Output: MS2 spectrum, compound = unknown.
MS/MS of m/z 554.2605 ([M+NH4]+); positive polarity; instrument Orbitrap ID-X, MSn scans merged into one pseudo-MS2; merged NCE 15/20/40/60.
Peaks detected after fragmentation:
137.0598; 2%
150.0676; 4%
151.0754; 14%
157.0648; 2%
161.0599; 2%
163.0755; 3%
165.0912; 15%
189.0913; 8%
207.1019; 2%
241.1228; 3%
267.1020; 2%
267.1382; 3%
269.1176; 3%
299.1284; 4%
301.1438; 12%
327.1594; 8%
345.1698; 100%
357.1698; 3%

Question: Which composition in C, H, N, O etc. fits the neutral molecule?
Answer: C27H36O11
Question: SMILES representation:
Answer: COc1ccc(C2Oc3c(OC)cc(CCCO)cc3C2COC2OC(CO)C(O)C(O)C2O)cc1OC
